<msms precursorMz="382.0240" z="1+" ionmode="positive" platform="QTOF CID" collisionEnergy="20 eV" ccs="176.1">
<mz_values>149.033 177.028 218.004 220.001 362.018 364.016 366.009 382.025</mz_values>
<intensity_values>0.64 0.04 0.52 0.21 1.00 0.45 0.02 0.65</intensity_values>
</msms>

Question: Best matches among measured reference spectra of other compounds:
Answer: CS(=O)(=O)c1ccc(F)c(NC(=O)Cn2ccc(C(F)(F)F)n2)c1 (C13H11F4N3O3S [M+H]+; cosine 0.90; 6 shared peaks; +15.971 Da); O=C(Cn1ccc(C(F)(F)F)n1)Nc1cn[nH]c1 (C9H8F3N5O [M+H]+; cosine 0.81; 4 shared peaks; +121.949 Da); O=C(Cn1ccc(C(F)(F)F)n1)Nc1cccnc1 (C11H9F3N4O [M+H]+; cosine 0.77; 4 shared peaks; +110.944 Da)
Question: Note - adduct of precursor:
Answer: [M+H]+
Question: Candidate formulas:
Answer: C14H9F2N5O2S2 (+0.4 ppm), C13H11ClF3N3O3S (+1.4 ppm), C18H9Cl2N5O (-4.4 ppm), C9H14Cl2FN3O8 (+6.6 ppm); 174 CHNOPSFCl formulas within 10 ppm
Question: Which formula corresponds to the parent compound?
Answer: C13H11ClF3N3O3S
Question: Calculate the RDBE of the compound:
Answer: 8
Question: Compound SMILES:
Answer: CS(=O)(=O)c1ccc(Cl)c(NC(=O)Cn2ccc(C(F)(F)F)n2)c1
